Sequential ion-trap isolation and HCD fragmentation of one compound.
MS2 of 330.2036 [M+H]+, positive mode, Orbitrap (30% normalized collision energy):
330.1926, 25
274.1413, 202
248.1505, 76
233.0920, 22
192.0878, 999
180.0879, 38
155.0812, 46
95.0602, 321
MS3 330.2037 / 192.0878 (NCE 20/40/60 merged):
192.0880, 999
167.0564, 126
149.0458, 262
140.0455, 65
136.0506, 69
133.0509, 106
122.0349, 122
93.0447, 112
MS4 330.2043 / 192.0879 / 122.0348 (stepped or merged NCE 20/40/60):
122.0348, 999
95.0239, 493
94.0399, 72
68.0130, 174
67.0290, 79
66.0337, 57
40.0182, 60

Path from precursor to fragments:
C16H24N7O+, minus C8H14N2 gives C8H10N5O+
Give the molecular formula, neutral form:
C16H23N7O
Q: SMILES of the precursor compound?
COc1nc(N(C)Cc2cnn(C)c2)nc2c1cnn2C(C)(C)C
